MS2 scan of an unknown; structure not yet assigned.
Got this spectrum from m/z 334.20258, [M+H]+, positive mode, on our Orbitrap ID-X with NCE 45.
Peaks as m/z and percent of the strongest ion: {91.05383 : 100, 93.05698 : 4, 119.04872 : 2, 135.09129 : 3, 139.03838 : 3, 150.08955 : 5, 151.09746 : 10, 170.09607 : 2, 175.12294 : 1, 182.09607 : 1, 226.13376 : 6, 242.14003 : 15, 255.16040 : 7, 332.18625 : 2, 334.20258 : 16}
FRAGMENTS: 242.14003 C13H16N5+; 151.09746 C7H11N4+; 91.05383 C7H7+
FORMULA: C20H23N5
GROUPS: tertiary amine, benzene ring, pyridine, piperidine
SMILES: c1ccc(Cn2cnnc2C2CCCN(Cc3ccccn3)C2)cc1
